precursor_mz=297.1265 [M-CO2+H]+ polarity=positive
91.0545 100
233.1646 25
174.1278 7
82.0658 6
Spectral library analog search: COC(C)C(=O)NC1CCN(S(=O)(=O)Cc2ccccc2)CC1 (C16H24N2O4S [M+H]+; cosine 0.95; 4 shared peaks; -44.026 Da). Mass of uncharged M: 340.1093. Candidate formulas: C15H20N2O5S (-0.7 ppm), C9H19F3N2O8 (-0.9 ppm), C16H16N6OS (-4.6 ppm), C12H18F6O4 (-5.5 ppm), C11H13F5N6O (+5.7 ppm); 86 CHNOPSFCl formulas within 10 ppm. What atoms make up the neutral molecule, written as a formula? C15H20N2O5S. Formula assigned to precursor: C14H21N2O3S+. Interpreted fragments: 91.0545 C7H7+; 82.0658 C5H8N+. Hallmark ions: 91.0545 = benzyl/tropylium. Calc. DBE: 7. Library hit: 2-[(1-phenylmethanesulfonylpiperidin-4-yl)carbamoyl]acetic acid. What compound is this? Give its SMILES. O=C(O)CC(=O)NC1CCN(S(=O)(=O)Cc2ccccc2)CC1. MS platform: Bruker timsTOF Pro 2. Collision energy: stepped 20/40/60 eV. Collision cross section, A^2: 166.5.
